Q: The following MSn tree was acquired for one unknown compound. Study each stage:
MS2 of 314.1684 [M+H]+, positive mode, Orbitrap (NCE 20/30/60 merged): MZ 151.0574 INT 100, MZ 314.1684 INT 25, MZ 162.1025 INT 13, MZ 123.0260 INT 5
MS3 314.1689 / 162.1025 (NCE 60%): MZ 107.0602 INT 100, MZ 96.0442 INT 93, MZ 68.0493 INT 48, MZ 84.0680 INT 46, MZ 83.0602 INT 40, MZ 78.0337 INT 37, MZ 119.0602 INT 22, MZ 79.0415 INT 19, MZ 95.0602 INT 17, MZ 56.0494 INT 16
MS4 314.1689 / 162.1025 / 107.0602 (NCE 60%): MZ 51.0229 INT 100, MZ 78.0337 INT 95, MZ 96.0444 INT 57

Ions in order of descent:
C18H24N3S+, minus C9H12S gives C9H12N3+, minus C3H5N gives C6H7N2+
{"formula": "C18H23N3S", "name": "1-(PYRIDIN-2-YL)-4-[(4,5,6,7-TETRAHYDRO-1-BENZOTHIOPHEN-3-YL)METHYL]PIPERAZINE", "smiles": "c1ccc(N2CCN(Cc3csc4c3CCCC4)CC2)nc1"}
